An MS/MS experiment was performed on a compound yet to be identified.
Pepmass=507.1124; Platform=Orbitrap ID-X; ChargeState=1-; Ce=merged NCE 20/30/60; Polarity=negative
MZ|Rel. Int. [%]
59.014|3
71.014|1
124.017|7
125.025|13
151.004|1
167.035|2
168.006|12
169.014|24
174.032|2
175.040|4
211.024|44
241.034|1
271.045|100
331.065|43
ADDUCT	[M-H]-
FORMULA	C23H24O13
CLASS	Benzene and substituted derivatives / Benzoic acids and derivatives
SMILES	O=C(OCC1OC(OC2CCC(=O)c3c(O)ccc(O)c32)C(O)C(O)C1O)c1cc(O)c(O)c(O)c1
